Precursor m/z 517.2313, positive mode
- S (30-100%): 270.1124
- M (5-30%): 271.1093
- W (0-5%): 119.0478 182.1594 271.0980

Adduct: [2M+Na]+
Formula: C14H17NO3
Fragments: 119.0478 C6H8NaO+
Smiles: c1(C)cccc(C(=O)N2CCCC2C(=O)OC)c1
Instrument: Bruker timsTOF Pro 2
Collision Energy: 60 eV
Ccs: 228.0
